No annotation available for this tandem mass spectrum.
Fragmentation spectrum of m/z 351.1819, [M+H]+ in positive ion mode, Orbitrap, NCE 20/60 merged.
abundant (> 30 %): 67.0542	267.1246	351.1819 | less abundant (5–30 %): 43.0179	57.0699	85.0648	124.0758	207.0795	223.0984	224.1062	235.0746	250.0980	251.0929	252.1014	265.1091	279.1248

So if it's [M+H]+, the molecule itself is 351.1819 - 1.0073 = 350.1746 Da.
Only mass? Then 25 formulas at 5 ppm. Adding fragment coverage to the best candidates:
C11H24FN8O2P +0.7 ppm, 84%
C20H22N4O2 +1.0 ppm, 100%
C10H20F2N10O2 +2.1 ppm, 87%
C12H26N6O4S +2.9 ppm, 100%
Parsimony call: C20H22N4O2 (+1.0 ppm, RDBE 12) beats C12H26N6O4S, which covers the fragments equally but needs more heteroatom kinds.
Explaining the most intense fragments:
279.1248 C16H15N4O+, loss of C4H8O
267.1246 C15H15N4O+, loss of C5H8O
250.0980 C15H12N3O+, loss of C5H11NO
85.0648 C5H9O+, loss of C15H14N4O
67.0542 C5H7+, loss of C15H16N4O2
57.0699 C4H9+, loss of C16H14N4O2; butyl cation
43.0179 C2H3O+, loss of C18H20N4O
Parts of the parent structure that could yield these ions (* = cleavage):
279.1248 *CNc1nc(Nc2cccc(OC)c2)nc2ccccc12
267.1246 *Nc1nc(Nc2cccc(OC)c2)nc2ccccc12
250.0980 *c1nc(Nc2cccc(OC)c2)nc2ccccc12
85.0648 *CC1CCCO1
Our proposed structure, COc1cccc(Nc2nc(NCC3CCCO3)c3ccccc3n2)c1, matches the formula C20H22N4O2.
